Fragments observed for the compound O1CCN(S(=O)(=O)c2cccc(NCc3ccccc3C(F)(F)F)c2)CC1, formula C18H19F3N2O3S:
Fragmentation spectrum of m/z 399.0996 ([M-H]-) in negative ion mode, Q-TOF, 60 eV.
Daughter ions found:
ProductMz:
145.0256 150.0225 150.0261
Abundance:
1.00 0.08 0.07
CCS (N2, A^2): 184.7
